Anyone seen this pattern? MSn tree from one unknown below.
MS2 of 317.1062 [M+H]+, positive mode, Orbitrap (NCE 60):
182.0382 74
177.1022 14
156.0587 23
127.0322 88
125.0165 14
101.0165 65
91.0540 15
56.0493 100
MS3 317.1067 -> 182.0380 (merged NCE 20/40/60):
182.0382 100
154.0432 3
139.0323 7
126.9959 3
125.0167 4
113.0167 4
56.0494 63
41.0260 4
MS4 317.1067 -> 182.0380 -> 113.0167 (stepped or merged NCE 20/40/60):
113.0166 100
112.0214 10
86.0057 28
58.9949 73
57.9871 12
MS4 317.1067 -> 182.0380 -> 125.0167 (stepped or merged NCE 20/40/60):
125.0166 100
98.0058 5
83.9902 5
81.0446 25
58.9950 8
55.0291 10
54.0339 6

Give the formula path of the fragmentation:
C15H17N4O2S+ -(C8H9NO)-> C7H8N3OS+ -(C3H3NO)-> C4H5N2S+
C15H17N4O2S+ -(C8H9NO)-> C7H8N3OS+ -(C2H3NO)-> C5H5N2S+
Formula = C15H16N4O2S
Smiles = Cc1ccccc1NC(=O)N1CCN(c2nccs2)C(=O)C1
